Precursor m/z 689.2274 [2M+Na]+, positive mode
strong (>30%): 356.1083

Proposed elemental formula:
C15H18F3NO4
Precursor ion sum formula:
C30H36F6N2NaO8+
Which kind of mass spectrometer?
Bruker timsTOF Pro 2
Which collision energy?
40 eV
CCS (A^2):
248.6
